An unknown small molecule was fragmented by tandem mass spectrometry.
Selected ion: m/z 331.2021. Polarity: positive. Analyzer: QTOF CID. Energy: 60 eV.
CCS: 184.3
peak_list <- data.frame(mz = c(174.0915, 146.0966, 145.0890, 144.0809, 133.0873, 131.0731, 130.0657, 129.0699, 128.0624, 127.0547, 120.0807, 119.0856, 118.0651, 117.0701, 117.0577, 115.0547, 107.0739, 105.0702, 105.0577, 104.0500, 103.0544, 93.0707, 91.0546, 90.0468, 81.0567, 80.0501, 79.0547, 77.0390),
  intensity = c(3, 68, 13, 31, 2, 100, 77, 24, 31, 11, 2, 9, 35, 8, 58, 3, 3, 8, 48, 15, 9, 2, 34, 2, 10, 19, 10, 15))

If [M+H]+ is correct, the neutral compound is 331.2021 - 1.0073 = 330.1948 Da.
Taking C19H26N2O3 from the 25 candidates at 10 ppm (+1.5 ppm error, RDBE 8).
Explaining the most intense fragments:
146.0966 C10H12N+, loss of C9H15NO3
131.0731 C9H9N+, loss of C10H18NO3
130.0657 C9H8N+, loss of C10H19NO3
118.0651 C8H8N+, loss of C11H19NO3
117.0577 C8H7N+, loss of C11H20NO3
105.0577 C7H7N+, loss of C12H20NO3
91.0546 C7H7+, loss of C12H20N2O3
Likely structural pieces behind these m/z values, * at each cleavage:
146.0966 *c1cc(C2CC2)[nH]c1C1CC1
The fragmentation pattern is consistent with O=C(NC1CC(O)C12CCOCC2)c1cc(C2CC2)[nH]c1C1CC1, formula C19H26N2O3.
